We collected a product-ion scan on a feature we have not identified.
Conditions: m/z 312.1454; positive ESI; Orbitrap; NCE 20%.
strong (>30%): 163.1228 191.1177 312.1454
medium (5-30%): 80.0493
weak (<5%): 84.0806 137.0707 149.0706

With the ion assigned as [M+H]+, the free molecule has mass 312.1454 - 1.0073 = 311.1381.
Of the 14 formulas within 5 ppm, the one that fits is C16H17N5O2 (-0.3 ppm, RDBE 11).
Fragment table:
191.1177 C11H15N2O+, loss of C5H3N3O
163.1228 C10H15N2+, loss of C6H3N3O2
80.0493 C5H6N+, loss of C11H12N4O2
Substructures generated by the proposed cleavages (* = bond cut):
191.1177 *C1CCCN(C(=O)Cn2cccc2)C1
80.0493 *Cn1cccc1
Our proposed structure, N#Cc1nccnc1OC1CCCN(C(=O)Cn2cccc2)C1, matches the formula C16H17N5O2.
